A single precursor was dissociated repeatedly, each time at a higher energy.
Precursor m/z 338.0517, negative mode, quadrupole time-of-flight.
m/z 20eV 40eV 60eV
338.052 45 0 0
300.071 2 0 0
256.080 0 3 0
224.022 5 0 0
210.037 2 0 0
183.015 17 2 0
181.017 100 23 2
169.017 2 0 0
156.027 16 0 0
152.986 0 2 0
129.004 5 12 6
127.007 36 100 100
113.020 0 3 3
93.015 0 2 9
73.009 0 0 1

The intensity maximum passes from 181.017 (C8H6ClN2O-) at low energy to 127.007 (C5H4ClN2-) at high energy.
adduct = [M-H]-
fragments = 181.017 C8H6ClN2O-; 156.027 C7H4F2NO-; 127.007 C5H4ClN2-
formula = C15H12ClF2N3O2
smiles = O=C(CCNC(=O)c1ccc(F)cc1F)Nc1ccc(Cl)cn1
